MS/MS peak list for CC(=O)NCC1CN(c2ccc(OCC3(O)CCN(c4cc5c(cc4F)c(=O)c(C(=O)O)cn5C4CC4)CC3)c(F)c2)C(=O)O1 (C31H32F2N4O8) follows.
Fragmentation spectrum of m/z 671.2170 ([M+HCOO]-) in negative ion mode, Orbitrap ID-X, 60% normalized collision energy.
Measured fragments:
# +++ [> 30 %]
132.0450 [C8H6NO-], 138.0357 [C7H5FNO-], 144.0449, 152.0512 [C8H7FNO-]
# ++ [5–30 %]
58.0294 [C2H4NO-], 104.0136 [C6H2NO-], 125.0276, 164.0512 [C9H7FNO-], 175.0875, 222.0806 [C11H11FN2O2-], 267.0775 [C15H11N2O3-]
